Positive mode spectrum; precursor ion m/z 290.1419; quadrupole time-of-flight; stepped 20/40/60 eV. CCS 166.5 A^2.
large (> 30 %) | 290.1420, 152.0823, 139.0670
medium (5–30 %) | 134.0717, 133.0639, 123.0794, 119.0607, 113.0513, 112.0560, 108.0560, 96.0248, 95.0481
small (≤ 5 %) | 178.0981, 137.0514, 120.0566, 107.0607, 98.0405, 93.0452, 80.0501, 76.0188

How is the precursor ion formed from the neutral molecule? [M+H]+. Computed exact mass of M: 289.1339. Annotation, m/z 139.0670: C7H8FN2+. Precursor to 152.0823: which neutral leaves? C7H7FN2. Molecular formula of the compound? C14H16FN5O. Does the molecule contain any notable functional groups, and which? alcohol; aniline nitrogen; pyridine; piperazine; pyrimidine; aryl fluoride. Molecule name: {2-[4-(3-fluoropyridin-2-yl)piperazin-1-yl]pyrimidin-4-yl}methanol. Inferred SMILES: OCc1ccnc(N2CCN(c3ncccc3F)CC2)n1.
